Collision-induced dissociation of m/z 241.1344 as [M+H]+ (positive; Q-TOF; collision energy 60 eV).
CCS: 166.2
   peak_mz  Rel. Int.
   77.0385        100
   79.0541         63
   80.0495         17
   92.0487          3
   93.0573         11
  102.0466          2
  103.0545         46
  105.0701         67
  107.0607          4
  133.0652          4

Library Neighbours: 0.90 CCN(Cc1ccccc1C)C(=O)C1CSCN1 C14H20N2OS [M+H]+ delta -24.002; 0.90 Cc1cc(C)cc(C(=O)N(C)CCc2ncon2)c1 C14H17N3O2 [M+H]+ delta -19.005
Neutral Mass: 240.1263
Formula: C15H16N2O
Precursor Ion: C15H17N2O+
Fragments: 133.0652 C9H9O+, 107.0607 C6H7N2+, 105.0701 C8H9+, 103.0545 C8H7+, 93.0573 C6H7N+, 80.0495 C5H6N+, 77.0385 C6H5+
Smiles: Cc1cc(C)cc(C(=O)NCc2ccncc2)c1
